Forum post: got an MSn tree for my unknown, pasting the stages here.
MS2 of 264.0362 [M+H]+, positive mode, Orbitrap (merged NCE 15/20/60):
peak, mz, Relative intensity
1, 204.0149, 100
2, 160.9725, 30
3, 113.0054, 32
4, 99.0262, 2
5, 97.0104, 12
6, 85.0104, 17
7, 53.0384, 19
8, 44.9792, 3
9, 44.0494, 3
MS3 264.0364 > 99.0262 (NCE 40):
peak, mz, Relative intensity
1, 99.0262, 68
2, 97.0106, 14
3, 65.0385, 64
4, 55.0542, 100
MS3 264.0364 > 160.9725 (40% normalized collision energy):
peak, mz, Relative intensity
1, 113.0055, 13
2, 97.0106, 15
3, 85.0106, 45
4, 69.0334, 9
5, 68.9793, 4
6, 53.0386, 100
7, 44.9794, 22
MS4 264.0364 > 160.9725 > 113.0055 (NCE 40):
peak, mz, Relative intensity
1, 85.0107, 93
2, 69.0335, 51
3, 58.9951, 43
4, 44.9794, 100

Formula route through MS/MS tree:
C9H14NO4S2+ -(C4H7NO4S)-> C5H7S+
C9H14NO4S2+ -(C4H9NO2)-> C5H5O2S2+ -(OS)-> C5H5OS+
Question: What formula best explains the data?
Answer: C9H13NO4S2
Question: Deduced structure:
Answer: c1(C)ccc(S(=O)(=O)N(C)CCC(=O)O)s1
